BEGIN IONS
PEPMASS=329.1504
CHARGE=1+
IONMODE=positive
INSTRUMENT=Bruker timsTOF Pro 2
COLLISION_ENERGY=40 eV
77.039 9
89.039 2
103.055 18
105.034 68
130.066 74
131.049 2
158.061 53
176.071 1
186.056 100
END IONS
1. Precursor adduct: [M+H]+
2. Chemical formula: C18H20N2O4
3. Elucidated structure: c1ccc(-c2oc(C)nc2C(=O)OCC(=O)NC2CCCC2)cc1
4. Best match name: (cyclopentylcarbamoyl)methyl 2-methyl-5-phenyl-1,3-oxazole-4-carboxylate
